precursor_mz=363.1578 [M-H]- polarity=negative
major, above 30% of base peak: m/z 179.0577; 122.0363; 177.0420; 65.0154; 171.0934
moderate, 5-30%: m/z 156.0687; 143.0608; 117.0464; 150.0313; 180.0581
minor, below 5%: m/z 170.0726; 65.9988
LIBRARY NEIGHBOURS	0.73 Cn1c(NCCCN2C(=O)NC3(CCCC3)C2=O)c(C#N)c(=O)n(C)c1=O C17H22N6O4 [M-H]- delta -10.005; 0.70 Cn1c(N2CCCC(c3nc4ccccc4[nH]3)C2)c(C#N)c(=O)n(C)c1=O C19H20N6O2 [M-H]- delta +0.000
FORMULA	C19H20N6O2
PRECURSOR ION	C19H19N6O2-
SMILES	Cn1c(N2CCC(c3nc4ccccc4[nH]3)CC2)c(C#N)c(=O)n(C)c1=O
INSTRUMENT	Bruker timsTOF Pro 2
COLLISION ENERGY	60 eV
CCS	190.4
